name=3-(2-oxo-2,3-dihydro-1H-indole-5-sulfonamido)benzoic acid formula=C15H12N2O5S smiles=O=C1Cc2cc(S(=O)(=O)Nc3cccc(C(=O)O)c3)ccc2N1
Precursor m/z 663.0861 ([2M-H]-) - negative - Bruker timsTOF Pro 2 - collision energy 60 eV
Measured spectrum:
331.0391|100%
223.0877|10%
195.0033|5%
Ion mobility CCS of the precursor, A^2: 225.5
